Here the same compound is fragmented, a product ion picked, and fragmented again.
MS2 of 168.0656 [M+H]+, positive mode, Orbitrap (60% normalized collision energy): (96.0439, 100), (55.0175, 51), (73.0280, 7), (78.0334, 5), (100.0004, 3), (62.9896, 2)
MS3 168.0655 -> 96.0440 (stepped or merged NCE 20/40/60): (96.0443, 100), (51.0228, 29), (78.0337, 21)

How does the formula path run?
C8H10NO3+ -(C3H4O2)-> C5H6NO+
Question: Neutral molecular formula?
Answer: C8H9NO3
Question: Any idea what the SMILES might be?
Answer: O=C(O)CCn1ccccc1=O
